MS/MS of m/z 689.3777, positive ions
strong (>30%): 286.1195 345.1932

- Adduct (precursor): [2M+H]+
- Formula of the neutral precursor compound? C18H24N4O3
- Number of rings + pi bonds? 9
- Give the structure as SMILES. Cc1cc(C(=O)NC(C)C)ccc1NCc1cc(=O)n(C)c(=O)n1C
- Instrument: Bruker timsTOF Pro 2
- Collision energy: 20/40/60 eV combined
- CCS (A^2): 252.7
